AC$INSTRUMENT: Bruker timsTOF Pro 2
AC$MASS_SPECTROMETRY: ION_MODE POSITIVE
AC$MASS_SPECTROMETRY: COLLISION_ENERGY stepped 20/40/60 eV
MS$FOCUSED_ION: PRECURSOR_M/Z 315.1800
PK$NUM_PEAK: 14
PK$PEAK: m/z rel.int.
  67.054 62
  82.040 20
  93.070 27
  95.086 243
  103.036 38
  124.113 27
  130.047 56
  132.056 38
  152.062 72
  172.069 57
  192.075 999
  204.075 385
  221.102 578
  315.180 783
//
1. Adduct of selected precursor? [M+H]+
2. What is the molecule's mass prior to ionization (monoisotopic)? 314.1718
3. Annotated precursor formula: C15H22F3N4+
4. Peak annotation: 221.102 C8H12F3N4+, 204.075 C8H9F3N3+, 192.075 C7H9F3N3+
5. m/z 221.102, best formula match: C8H12F3N4+
6. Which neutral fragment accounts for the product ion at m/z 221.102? C7H10
7. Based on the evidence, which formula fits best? C15H21F3N4
8. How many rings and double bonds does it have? 6
9. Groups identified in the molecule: secondary amine; trifluoromethyl
10. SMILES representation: FC(F)(F)C1CCc2nnc(CNC3CCCC34CC4)n2C1
